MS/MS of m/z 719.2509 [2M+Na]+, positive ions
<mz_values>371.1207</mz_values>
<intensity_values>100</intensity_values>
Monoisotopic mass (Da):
348.1310
Proposed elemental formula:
C16H15F3N6
PRECURSOR_FORMULA:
C32H30F6N12Na+
Instrument:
Bruker timsTOF Pro 2
Which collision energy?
20/40/60 eV combined
CCS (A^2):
279.8
